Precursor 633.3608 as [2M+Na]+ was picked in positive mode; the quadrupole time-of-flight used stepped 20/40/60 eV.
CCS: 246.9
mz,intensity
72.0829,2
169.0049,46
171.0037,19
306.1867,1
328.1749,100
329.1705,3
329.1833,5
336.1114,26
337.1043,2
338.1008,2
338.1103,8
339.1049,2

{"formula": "C15H23N5O2", "precursor_ion": "C30H46N10NaO4+", "groups": "amide, urea, piperidine, piperazine, pyrazole", "smiles": "C1CN(C(=O)c2cnn(C)c2)CCN1C(=O)N1CCCCC1"}
